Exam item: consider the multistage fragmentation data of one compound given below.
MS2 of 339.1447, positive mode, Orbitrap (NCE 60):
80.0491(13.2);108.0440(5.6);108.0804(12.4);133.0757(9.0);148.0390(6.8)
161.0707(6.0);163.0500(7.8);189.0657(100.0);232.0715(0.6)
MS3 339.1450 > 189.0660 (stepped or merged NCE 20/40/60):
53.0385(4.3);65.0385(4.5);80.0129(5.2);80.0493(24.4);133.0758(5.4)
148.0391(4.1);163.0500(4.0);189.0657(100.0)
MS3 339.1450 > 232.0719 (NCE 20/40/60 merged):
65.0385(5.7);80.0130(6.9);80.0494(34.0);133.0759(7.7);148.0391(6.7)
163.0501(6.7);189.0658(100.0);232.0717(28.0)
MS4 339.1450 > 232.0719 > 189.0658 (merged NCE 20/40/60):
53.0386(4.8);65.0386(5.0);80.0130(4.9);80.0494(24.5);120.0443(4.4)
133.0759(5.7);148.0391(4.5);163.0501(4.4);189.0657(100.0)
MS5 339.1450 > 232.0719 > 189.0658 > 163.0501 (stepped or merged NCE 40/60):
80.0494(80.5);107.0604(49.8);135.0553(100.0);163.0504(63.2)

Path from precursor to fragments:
C18H19N4O3+ -(C8H10N2O)-> C10H9N2O2+
C18H19N4O3+ -(C7H9N)-> C11H10N3O3+ -(CHNO)-> C10H9N2O2+ -(C2H2)-> C8H7N2O2+
Q: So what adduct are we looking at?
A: [M+H]+
Q: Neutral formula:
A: C18H18N4O3
Q: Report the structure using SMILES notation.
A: Cc1cccc(NC(=O)NCCn2nc(-c3ccco3)ccc2=O)c1
